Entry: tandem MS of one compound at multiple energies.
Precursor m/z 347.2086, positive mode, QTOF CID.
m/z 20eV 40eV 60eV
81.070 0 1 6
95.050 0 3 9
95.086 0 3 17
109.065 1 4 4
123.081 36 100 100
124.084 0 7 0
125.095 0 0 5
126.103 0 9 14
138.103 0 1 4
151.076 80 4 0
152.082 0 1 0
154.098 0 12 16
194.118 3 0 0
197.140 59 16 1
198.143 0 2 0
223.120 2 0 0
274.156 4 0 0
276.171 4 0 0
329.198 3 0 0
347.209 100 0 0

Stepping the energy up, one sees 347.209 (C18H27N4O3+) lose its lead to 123.081 (C8H11O+).
Question: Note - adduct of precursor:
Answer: [M+H]+
Question: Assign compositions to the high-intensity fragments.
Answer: 197.140 C9H17N4O+, 154.098 C7H12N3O+, 151.076 C9H11O2+, 126.103 C6H12N3+, 123.081 C8H11O+, 95.086 C7H11+
Question: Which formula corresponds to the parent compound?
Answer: C18H26N4O3
Question: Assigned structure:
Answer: Cc1cc(C(C)C(=O)N2CCOC(c3nc(C(C)C)n[nH]3)C2)c(C)o1
